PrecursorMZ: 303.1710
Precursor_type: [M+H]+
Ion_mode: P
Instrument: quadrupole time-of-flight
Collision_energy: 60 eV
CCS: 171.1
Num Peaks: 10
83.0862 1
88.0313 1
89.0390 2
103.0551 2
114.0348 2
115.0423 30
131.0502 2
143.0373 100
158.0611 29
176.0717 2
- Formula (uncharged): C17H22N2O3
- Top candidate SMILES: COc1nc(C(=O)NC(C)(C)C(C)(C)O)cc2ccccc12
